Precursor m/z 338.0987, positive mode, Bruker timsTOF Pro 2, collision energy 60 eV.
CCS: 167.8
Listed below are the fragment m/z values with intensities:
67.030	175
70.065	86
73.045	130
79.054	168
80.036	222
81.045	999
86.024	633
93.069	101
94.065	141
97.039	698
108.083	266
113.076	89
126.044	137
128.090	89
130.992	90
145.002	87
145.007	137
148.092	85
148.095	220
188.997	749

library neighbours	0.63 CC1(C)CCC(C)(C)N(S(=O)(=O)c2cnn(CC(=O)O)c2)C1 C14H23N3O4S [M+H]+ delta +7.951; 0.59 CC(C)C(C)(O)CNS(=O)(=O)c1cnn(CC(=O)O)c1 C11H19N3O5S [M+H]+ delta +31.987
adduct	[M+H]+
formula	C12H17F2N3O4S
fragments	188.997 C5H5N2O4S+, 145.007 C4H5N2O2S+, 113.076 C7H10F+, 97.039 C4H5N2O+, 93.069 C7H9+, 81.045 C4H5N2+, 79.054 C6H7+, 73.045 C4H6F+
rdbe	5
groups	carboxylic acid; sulfonamide; piperidine; pyrazole
smiles	CC1CN(S(=O)(=O)c2cnn(CC(=O)O)c2)CC(C)C1(F)F
